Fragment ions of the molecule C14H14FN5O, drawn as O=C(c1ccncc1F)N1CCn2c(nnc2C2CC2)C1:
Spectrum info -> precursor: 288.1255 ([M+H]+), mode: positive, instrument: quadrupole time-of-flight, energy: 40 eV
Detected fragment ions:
#m/e Int.
68.0504 7
76.0190 4
96.0249 32
119.0609 5
122.0720 21
124.0199 100
147.0558 2
167.0621 7
288.1262 6
Ion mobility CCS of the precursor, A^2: 167.1
